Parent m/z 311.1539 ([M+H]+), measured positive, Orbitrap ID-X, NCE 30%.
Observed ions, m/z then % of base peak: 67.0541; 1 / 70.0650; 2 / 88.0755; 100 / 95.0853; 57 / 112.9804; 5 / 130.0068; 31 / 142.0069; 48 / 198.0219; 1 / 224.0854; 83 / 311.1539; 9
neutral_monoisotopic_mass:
310.1463
Formula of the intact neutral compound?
C14H22N4O2S
Does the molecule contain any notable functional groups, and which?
amide, tertiary amine, morpholine
Suggested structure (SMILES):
O=C(NCC1(N2CCOCC2)CCCCC1)c1cnsn1
